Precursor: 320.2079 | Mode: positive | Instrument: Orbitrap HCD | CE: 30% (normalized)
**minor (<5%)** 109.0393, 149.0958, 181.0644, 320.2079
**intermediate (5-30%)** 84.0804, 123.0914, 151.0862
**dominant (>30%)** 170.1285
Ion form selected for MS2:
[M+H]+
How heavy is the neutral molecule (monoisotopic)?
319.2008
Write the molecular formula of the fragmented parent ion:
C16H26N5O2+
Which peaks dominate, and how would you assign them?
170.1285 C8H16N3O+, 151.0862 C8H11N2O+, 84.0804 C5H10N+
Give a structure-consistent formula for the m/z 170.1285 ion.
C8H16N3O+
Mass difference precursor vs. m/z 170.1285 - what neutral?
C8H10N2O
What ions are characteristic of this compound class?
84.0804 = tetrahydropyridinium (piperidine type)
From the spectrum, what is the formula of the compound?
C16H25N5O2
Q: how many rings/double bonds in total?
7
List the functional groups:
amide, urea, piperidine, pyrazole
Annotation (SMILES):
CC(C)n1ccc(CC(=O)N2CCCC(N3CCNC3=O)C2)n1
